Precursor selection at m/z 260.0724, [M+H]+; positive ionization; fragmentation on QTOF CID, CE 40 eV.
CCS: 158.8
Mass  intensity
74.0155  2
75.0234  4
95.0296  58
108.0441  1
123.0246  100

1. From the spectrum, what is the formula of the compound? C14H10FNO3
2. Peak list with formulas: 123.0246 C7H4FO+, 95.0296 C6H4F+, 75.0234 C6H3+
3. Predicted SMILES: O=C(O)c1ccc(NC(=O)c2ccc(F)cc2)cc1
4. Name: 4-(4-fluorobenzamido)benzoic acid
